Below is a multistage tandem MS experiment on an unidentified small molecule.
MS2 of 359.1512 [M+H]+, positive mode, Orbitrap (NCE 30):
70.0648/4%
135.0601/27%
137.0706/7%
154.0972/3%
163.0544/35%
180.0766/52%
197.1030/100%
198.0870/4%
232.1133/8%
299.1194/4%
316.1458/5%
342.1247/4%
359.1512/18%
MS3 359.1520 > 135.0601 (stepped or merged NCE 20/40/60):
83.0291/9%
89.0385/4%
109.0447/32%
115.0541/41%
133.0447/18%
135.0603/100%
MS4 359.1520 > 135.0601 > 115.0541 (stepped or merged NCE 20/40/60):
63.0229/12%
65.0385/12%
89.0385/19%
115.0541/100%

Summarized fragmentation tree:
C18H20FN4O3+ -(C9H12N4O3)-> C9H8F+ -(FH)-> C9H7+
Determine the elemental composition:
C18H19FN4O3
In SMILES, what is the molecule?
C(=O)(CC=Cc1ccccc1F)NC1CCN(c2cc(=O)[nH]c(=O)[nH]2)C1
